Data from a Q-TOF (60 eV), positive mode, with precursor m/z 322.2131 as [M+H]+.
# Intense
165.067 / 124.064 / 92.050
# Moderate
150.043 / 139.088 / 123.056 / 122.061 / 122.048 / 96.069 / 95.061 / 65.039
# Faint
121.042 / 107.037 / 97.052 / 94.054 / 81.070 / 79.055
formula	C17H27N3O3
groups	methoxy; urea; pyridine
name	1-(3-methoxy-6-methylpyridin-2-yl)-3-[(2,2,5,5-tetramethyloxolan-3-yl)methyl]urea
smiles	COc1ccc(C)nc1NC(=O)NCC1CC(C)(C)OC1(C)C
